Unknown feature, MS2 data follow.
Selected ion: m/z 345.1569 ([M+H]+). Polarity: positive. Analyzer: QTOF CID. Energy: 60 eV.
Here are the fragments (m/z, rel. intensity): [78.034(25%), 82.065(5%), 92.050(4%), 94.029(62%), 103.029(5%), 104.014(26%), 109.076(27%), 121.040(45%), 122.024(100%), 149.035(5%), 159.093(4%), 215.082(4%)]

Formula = C17H20N4O4
Groups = carboxylic acid; amide; pyridine
Smiles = CC(C)c1nc(C2(NC(=O)c3cccc(C(=O)O)n3)CCCC2)no1
